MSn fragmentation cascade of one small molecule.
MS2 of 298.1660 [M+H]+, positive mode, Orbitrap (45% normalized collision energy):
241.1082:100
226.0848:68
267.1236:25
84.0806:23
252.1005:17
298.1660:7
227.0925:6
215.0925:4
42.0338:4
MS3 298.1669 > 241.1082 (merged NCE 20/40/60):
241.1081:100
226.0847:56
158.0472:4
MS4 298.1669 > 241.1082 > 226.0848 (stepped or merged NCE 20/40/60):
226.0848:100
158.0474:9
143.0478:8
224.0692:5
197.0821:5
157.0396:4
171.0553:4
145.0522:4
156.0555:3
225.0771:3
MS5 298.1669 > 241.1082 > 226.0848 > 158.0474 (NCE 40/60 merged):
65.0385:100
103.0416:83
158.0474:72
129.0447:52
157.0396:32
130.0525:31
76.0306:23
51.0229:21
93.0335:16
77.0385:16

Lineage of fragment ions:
C16H20N5O+ -(C3H7N)-> C13H13N4O+ -(CH3)-> C12H10N4O+
FORMULA: C16H19N5O
CLASS: Amines
SMILES: N1(C)c2ccccc2Oc2nnc(N3CCN(C)CC3)cc21
NAME: Pipofezine
